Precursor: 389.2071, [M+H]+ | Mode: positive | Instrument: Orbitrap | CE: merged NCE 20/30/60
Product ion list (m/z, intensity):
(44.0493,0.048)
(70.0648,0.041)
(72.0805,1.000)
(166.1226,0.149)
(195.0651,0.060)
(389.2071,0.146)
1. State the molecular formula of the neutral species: C21H28N2O5
2. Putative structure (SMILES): c1(OC)c(OC)cc(C(=O)NCc2ccc(OCCN(C)C)cc2)cc1OC
3. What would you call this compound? trimethobenzamide
